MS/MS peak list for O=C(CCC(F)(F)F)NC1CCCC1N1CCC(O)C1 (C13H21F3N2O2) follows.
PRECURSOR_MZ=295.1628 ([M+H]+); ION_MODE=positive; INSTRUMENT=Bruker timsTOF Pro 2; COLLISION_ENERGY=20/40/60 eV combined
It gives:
above 30% of base peak: 84.0813 [C5H10N+] 208.0949 [C9H13F3NO+] 295.1634 [C13H22F3N2O2+] | 5-30%: 67.0548 [C5H7+] 88.0762 [C4H10NO+] 122.0416 [C4H6F2NO+] 142.0478 [C4H7F3NO+]
